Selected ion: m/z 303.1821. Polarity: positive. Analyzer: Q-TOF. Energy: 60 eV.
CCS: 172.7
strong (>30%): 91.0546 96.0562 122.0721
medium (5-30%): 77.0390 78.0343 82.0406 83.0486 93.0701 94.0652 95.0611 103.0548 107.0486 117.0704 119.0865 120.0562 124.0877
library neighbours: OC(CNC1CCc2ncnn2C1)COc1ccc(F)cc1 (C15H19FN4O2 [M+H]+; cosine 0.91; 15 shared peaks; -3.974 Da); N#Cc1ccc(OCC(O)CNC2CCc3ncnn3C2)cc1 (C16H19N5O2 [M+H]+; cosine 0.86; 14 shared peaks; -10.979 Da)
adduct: [M+H]+
neutral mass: 302.1743
formula: C16H22N4O2
fragments: 122.0721 C6H8N3+, 96.0562 C4H6N3+, 91.0546 C7H7+
groups: alcohol, secondary amine, benzene ring
smiles: Cc1cccc(OCC(O)CNC2CCc3ncnn3C2)c1
